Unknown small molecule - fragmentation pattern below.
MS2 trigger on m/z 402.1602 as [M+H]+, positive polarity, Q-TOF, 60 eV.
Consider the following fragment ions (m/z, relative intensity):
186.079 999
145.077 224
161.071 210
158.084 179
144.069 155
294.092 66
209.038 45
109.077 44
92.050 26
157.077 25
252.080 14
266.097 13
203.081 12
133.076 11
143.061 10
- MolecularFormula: C19H23N5O3S
- Proposed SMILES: c12cc(S(=O)(=O)N(C)C)ccc1n(C)c(CCC(=O)Nc1ncccc1C)n2
